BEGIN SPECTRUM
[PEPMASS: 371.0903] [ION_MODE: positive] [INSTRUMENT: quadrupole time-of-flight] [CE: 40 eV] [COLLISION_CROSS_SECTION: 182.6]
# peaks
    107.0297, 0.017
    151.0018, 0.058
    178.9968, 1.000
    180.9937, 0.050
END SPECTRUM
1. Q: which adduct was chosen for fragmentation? [M+H]+
2. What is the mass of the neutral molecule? 370.0821
3. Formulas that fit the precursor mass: C10H16ClF5N4O3 (-0.2 ppm), C16H19FN2O3S2 (+2.5 ppm), C12H23Cl2F3N2OS (-8.1 ppm), C13H21Cl2FN4OS (+8.9 ppm); 157 CHNOPSFCl formulas within 10 ppm
4. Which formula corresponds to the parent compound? C16H19FN2O3S2
5. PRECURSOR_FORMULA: C16H20FN2O3S2+
6. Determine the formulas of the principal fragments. 178.9968 C9H4FOS+, 151.0018 C8H4FS+
7. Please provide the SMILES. CS(=O)(=O)NCC1CCCN(C(=O)c2cc3cc(F)ccc3s2)C1
